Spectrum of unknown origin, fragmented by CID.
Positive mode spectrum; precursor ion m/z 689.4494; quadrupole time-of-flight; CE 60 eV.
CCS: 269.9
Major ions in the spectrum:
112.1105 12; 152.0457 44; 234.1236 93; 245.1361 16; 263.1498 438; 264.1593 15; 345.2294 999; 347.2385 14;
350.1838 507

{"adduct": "[2M+H]+", "formula": "C19H28N4O2", "groups": "amide; pyrrolidine; pyrazole", "name": "N-cyclohexyl-2-(4-{octahydrocyclopenta[c]pyrrole-2-carbonyl}-1H-pyrazol-1-yl)acetamide", "smiles": "C1CCC2CN(C(=O)c3cnn(CC(=O)NC4CCCCC4)c3)CC12"}
